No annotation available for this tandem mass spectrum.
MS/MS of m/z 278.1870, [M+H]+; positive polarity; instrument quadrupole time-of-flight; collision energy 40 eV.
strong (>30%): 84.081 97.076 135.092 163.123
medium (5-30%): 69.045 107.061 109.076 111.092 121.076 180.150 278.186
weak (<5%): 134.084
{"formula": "C15H23N3O2", "groups": "amide, piperidine, imidazole", "smiles": "CCn1ccnc1C1CCCCN1C(=O)C1CCOC1", "name": "2-(1-ethyl-1H-imidazol-2-yl)-1-(oxolane-3-carbonyl)piperidine"}
